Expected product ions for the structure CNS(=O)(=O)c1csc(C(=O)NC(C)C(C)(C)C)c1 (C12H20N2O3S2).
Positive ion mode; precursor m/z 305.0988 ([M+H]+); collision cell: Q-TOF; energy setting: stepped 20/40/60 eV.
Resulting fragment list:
- [305.100, 29]
- [223.002, 10]
- [221.006, 100]
- [203.979, 16]
- [189.963, 16]
- [146.957, 9]
- [85.101, 10]
- [82.995, 15]
Ion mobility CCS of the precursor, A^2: 174.9
